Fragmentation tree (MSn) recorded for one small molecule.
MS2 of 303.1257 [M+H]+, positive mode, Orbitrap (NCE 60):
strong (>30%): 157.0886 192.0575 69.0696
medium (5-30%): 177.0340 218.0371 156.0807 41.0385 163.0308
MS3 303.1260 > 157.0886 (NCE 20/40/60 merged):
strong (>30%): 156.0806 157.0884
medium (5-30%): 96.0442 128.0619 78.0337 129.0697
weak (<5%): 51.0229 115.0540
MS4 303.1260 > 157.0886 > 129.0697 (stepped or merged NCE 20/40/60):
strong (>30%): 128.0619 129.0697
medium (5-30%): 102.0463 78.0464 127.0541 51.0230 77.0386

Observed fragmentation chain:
C17H20ClN2O+ -(C6H9ClNO)-> C11H11N+ -(CH2N)-> C10H9+
So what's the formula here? C17H19ClN2O
Propose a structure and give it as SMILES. Cc1[nH]c(-c2ccc(Cl)cc2)cc1C(=O)NC1CCCC1
Chemical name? 5-(4-chlorophenyl)-N-cyclopentyl-2-methyl-1H-pyrrole-3-carboxamide
